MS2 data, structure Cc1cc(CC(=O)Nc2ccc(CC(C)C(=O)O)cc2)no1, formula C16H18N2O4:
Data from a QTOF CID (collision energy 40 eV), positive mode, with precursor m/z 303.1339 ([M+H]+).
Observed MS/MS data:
90.0461 ... 5 = C7H6+
96.0448 ... 55 = C5H6NO+
106.0655 ... 100 = C7H8N+
115.0561 ... 4 = C9H7+
117.0710 ... 6 = C9H9+
124.0399 ... 15 = C6H6NO2+
134.0969 ... 11 = C9H12N+
169.0768 ... 9 = C11H9N2+
170.0845 ... 5 = C11H10N2+
180.1021 ... 42 = C10H14NO2+
199.0863 ... 4 = C12H11N2O+
285.1247 ... 4 = C16H17N2O3+
CCS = 237.5
